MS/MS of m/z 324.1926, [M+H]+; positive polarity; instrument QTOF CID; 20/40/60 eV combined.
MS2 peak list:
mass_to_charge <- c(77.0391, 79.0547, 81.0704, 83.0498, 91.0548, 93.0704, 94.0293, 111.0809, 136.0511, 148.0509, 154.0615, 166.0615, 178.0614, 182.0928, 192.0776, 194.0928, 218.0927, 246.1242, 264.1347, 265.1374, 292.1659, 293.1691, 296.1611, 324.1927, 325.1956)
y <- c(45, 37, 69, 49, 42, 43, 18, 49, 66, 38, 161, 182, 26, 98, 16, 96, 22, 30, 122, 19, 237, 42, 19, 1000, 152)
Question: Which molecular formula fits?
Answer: C16H25N3O4
Question: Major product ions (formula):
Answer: 292.1659 C15H22N3O3+; 264.1347 C13H18N3O3+; 182.0928 C8H12N3O2+; 166.0615 C7H8N3O2+; 154.0615 C6H8N3O2+
Question: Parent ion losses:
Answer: CH4O (methanol) to 292.1659
Question: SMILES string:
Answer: CCOC(=O)c1cnc(NC(COC)C2CCOCC2)nc1C
